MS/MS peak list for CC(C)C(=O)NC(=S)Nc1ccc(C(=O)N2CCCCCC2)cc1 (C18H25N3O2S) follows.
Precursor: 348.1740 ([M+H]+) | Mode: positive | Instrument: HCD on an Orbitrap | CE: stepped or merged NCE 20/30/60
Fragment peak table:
162.0006/100
261.1054/100
348.1713/19
124.0754/13
170.0600/10
152.0704/8
151.0864/7
115.0539/6
55.0541/5
278.1323/4
79.0538/3
176.0819/3
169.0521/2
